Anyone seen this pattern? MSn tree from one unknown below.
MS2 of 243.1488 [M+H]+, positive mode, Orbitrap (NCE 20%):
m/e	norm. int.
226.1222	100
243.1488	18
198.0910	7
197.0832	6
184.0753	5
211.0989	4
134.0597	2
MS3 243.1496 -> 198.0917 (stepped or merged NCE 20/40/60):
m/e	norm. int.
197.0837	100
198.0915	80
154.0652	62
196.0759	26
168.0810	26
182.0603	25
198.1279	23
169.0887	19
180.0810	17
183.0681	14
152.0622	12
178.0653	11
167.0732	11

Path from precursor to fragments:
C15H19N2O+ -(C2H7N)-> C13H12NO+
formula: C15H18N2O
smiles: CC=C1C2C=C(C)CC1(N)c1ccc(=O)[nH]c1C2
name: Huperzine A
reported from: Huperzia serrata, Phlegmariurus varius, Huperzia selago and 18 more
